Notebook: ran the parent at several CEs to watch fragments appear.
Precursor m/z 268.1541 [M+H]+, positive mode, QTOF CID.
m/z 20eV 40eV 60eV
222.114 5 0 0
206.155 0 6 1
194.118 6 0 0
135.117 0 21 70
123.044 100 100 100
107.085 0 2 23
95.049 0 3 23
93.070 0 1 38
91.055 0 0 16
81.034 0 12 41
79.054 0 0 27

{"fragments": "123.044 C7H7O2+; 95.049 C6H7O+; 81.034 C5H5O+; 79.054 C6H7+", "formula": "C14H21NO4", "smiles": "CCOC(=O)C(C)(C)N(C)C(=O)c1cc(C)oc1C", "name": "ethyl 2-[1-(2,5-dimethylfuran-3-yl)-N-methylformamido]-2-methylpropanoate"}
